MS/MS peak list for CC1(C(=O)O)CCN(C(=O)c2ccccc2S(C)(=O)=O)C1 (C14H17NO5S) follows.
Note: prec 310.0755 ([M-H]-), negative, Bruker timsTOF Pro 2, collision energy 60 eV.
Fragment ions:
MAJOR (> 30 %)	63.9625 [O2S-] 78.9859 [CH3O2S-]
MODERATE (5–30 %)	93.0342 [C6H5O-] 180.9975 [C8H5O3S-]
MINOR (≤ 5 %)	128.0731 [C6H10NO2-] 155.0134
CCS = 172.4
